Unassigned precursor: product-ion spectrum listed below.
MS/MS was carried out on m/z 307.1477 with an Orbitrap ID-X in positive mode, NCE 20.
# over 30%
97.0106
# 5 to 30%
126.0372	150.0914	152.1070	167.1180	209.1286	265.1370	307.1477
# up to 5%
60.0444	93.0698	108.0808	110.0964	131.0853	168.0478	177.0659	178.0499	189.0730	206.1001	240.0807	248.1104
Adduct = [M+H]+
Neutral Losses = C2H2O (ketene) to 265.1370
Formula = C16H22N2O2S
Smiles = s1ccc(CN(C(C)=O)C2CC23CCN(C(C)=O)CC3)c1
